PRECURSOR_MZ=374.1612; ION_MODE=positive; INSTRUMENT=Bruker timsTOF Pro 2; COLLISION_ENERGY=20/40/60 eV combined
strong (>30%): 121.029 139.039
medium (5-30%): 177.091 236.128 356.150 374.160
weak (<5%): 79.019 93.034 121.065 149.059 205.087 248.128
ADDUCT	[M+H]+
NEUTRAL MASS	373.1525
FORMULA	C20H23NO6
FRAGMENTS	356.150 C20H22NO5+; 236.128 C13H18NO3+; 177.091 C11H13O2+; 139.039 C7H7O3+; 121.029 C7H5O2+
NEUTRAL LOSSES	H2O (water) to 356.150
GROUPS	carboxylic acid, amide, benzene ring, furan
SMILES	CCOc1ccc2c(c1)CC(C(=O)N(C)Cc1cc(C(=O)O)c(C)o1)CO2
